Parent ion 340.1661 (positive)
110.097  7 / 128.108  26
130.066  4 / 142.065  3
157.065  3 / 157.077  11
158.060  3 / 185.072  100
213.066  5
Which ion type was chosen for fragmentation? [M+H]+. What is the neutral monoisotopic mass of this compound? 339.1583. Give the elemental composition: C19H21N3O3. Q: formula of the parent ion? C19H22N3O3+. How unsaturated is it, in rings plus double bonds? 11. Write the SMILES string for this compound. N1(C(=O)Cn2nc(-c3ccccc3)ccc2=O)CC2CCC(O)C2C1. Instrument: Bruker timsTOF Pro 2. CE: 40 eV. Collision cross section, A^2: 258.0.
